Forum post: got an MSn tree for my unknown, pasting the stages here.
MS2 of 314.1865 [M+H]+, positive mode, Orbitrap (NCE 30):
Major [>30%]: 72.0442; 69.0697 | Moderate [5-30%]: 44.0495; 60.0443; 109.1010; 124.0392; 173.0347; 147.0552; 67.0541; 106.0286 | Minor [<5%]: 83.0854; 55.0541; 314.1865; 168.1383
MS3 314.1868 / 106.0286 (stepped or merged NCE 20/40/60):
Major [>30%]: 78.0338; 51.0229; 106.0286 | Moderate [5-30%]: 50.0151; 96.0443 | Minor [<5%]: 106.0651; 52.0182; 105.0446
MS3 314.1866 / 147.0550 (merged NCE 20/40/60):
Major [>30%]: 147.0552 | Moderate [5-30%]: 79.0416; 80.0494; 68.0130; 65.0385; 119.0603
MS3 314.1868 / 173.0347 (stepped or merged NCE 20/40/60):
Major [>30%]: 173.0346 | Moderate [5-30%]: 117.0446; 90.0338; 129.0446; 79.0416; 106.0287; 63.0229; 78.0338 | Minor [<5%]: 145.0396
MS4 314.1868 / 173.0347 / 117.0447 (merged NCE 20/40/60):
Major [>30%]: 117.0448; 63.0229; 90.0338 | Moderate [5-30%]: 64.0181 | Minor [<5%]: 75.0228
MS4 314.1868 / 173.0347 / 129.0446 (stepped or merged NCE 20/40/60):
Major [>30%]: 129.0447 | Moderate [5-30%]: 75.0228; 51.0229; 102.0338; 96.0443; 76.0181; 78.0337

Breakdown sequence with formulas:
C18H24N3O2+, minus C10H17NO gives C8H7N2O+
C18H24N3O2+, minus C9H19N gives C9H5N2O2+, minus C2O2 gives C7H5N2+
C18H24N3O2+, minus C9H19N gives C9H5N2O2+, minus CO2 gives C8H5N2+
1. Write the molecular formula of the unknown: C18H23N3O2
2. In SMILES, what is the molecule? CN(CCC1CCCCC1)C(=O)c1cc(-c2cccnc2)on1
